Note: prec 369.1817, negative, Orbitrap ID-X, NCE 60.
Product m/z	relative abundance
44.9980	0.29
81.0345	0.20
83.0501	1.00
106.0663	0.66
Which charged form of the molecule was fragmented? [M+HCOO]-. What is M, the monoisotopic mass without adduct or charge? 324.1838. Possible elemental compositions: C20H24N2O2 (-0.9 ppm), C12H28N4O4S (+1.1 ppm), C14H30Cl2N4 (-3.9 ppm), C13H21FN8O (+3.9 ppm), C17H25FN2O3 (-4.4 ppm); 13 CHNOPSFCl formulas within 5 ppm. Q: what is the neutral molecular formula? C20H24N2O2. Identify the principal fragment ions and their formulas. 106.0663 C7H8N-; 83.0501 C5H7O-; 81.0345 C5H5O-. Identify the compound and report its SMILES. Cc1cccc(NC(=O)CCCCC(=O)Nc2cccc(C)c2)c1.
